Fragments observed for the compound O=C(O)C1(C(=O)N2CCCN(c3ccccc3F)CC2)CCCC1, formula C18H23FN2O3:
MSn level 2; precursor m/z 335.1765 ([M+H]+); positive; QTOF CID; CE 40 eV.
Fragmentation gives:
MZ 195.1302 INT 100
MZ 138.0731 INT 25
MZ 179.0994 INT 24
MZ 167.0988 INT 24
MZ 273.1766 INT 15
MZ 192.1065 INT 15
MZ 193.0786 INT 14
MZ 124.1130 INT 14
MZ 95.0499 INT 14
MZ 124.0568 INT 13
MZ 176.0879 INT 11
MZ 178.1033 INT 10
MZ 193.1142 INT 9
MZ 150.0726 INT 8
MZ 164.0878 INT 8
Ion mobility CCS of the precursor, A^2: 172.1
